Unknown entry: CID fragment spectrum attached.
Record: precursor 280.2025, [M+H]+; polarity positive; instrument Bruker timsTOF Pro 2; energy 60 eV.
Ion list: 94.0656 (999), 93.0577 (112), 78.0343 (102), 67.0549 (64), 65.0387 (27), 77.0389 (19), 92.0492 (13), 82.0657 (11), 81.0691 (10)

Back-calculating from [M+H]+, 280.2025 - 1.0073 yields a neutral mass of 279.1952 Da.
At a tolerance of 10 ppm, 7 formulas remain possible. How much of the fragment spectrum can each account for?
C8H25N9S -0.5 ppm, 6%
C15H25N3O2 +2.0 ppm, 100%
C10H26ClN7 +5.0 ppm, 0%
C8H22FN9O +7.5 ppm, 15%
Record: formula C15H25N3O2; mass accuracy +2.0 ppm; RDBE 5; chosen by fragment support.
Top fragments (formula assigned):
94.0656 C6H8N+, loss of C9H18N2O2
93.0577 C6H7N+, loss of C9H19N2O2
78.0343 C5H4N+, loss of C10H22N2O2
67.0549 C5H7+, loss of C10H19N3O2
Which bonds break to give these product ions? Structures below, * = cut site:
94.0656 *Cc1ccn(C)c1
93.0577 *Cc1ccn(C)c1
78.0343 *c1ccn(C)c1
Conclusion: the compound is CC(C)C1OCCC1CNC(=O)NCc1ccn(C)c1, formula C15H25N3O2.
